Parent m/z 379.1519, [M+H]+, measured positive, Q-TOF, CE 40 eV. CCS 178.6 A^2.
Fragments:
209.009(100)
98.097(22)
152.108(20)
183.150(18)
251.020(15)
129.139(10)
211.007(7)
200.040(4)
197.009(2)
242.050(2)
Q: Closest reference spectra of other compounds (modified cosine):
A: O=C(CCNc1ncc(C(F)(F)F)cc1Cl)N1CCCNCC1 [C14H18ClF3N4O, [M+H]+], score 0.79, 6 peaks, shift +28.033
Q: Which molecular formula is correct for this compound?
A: C16H22ClF3N4O
Q: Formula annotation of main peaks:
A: 251.020 C9H7ClF3N2O+; 209.009 C7H5ClF3N2+; 183.150 C10H19N2O+; 152.108 C9H14NO+; 98.097 C6H12N+
Q: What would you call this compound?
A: 3-{[3-chloro-5-(trifluoromethyl)pyridin-2-yl]amino}-1-{3-[(methylamino)methyl]piperidin-1-yl}propan-1-one
Q: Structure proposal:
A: C(CNc1ncc(C(F)(F)F)cc1Cl)C(=O)N1CCCC(CNC)C1
